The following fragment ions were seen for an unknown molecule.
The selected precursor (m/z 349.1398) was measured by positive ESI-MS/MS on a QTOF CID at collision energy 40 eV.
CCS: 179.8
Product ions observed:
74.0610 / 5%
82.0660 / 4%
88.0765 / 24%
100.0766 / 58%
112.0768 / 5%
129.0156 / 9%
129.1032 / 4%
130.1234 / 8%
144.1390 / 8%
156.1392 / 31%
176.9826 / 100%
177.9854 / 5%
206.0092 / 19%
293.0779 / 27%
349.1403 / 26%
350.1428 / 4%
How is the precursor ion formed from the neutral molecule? [M+H]+. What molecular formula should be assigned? C15H22F2N2O3S. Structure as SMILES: CC(C)CN1CCOC(CNS(=O)(=O)c2c(F)cccc2F)C1. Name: 2,6-difluoro-N-{[4-(2-methylpropyl)morpholin-2-yl]methyl}benzene-1-sulfonamide.
